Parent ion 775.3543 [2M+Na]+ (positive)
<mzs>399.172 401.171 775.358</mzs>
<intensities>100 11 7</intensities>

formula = C20H28N2O3S
instrument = Bruker timsTOF Pro 2
collision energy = 20 eV
ccs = 273.2
